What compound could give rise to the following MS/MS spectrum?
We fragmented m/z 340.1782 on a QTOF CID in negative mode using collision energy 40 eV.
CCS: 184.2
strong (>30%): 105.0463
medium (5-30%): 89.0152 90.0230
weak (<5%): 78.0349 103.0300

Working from [M-H]-: M = 340.1782 + 1.0073 = 341.1855 Da.
32 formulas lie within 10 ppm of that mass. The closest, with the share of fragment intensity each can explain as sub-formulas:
C18H23N5O2 +0.9 ppm, 100%
C15H24FN5O3 -2.5 ppm, 100%
C13H24ClN9 +3.4 ppm, 100%
C16H22F3N5 +8.0 ppm, 100%
C13H21F2N9 -9.7 ppm, 100%
Fragment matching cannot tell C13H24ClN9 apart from C18H23N5O2; the correct formula is C18H23N5O2 (+0.9 ppm, RDBE 10).
Identify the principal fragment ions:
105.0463 C6H5N2-, loss of C12H17N3O2
103.0300 C6H3N2-, loss of C12H19N3O2
90.0230 C5H2N2-, loss of C13H20N3O2
89.0152 C5HN2-, loss of C13H21N3O2
Cleaved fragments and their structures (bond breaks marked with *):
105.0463 *c1ccc(C#N)n1C
103.0300 *c1ccc(C#N)n1C
90.0230 *c1ccc(C#N)n1*
89.0152 *c1ccc(C#N)n1*
Conclusion: 5-cyano-N-{[(2R,3S)-2-(1-ethyl-1H-pyrazol-5-yl)oxan-3-yl]methyl}-1-methyl-1H-pyrrole-2-carboxamide, C18H23N5O2, c1cc(C2OCCCC2CNC(=O)c2ccc(C#N)n2C)n(CC)n1.
